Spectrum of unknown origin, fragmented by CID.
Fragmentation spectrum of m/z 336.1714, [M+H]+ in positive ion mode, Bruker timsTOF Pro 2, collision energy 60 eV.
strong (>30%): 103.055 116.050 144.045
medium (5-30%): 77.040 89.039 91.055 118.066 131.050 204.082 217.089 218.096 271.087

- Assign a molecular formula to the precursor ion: C20H22N3O2+
- Peak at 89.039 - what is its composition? C7H5+
- m/z 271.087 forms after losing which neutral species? C2H11NO
- Which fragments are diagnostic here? 91.055 = benzyl/tropylium; 77.040 = phenyl
- Molecular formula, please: C20H21N3O2
- In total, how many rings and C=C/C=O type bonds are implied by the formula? 12
- Identify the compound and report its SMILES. CN(C)C(=O)c1cccc(CCNC(=O)c2cc3ccccn3c2)c1
